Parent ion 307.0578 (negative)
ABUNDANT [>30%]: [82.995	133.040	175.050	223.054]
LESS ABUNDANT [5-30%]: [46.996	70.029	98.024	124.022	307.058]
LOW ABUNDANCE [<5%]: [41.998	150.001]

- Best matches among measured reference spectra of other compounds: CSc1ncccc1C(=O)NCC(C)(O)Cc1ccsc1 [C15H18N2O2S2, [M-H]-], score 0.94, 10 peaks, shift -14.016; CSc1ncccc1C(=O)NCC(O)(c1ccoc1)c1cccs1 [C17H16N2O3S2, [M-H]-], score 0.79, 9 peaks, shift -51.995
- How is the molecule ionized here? [M-H]-
- Which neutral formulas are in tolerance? C14H16N2O2S2 (-0.8 ppm), C12H18FO4PS (+1.1 ppm), C9H16F4N2OS2 (+3.4 ppm), C7H19ClFN4O2PS (+3.9 ppm); 40 CHNOPSFCl formulas within 5 ppm
- Best-fit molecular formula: C14H16N2O2S2
- Structural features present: amide; alcohol; thioether; pyridine; thiophene
- Write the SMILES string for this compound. CSc1ncccc1C(=O)NCC(C)(O)c1cccs1
- Instrument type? Orbitrap ID-X
- CE: stepped or merged NCE 15/20/30/60
